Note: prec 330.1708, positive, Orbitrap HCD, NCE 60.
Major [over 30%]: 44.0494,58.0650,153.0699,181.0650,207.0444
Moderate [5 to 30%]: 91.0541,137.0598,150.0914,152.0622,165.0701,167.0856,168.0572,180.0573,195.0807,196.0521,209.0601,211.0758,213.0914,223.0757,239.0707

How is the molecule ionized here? [M+H]+. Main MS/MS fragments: 181.0650 C13H9O+, 58.0650 C3H8N+, 44.0494 C2H6N+. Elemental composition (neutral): C19H23NO4. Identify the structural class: Alkaloids and derivatives > Morphinans. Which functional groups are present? ketone, phenol, methoxy, tertiary amine, benzene ring, piperidine. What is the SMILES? COC1=CC2C3Cc4ccc(OC)c(O)c4C2(CCN3C)CC1=O. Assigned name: Sinomenine.
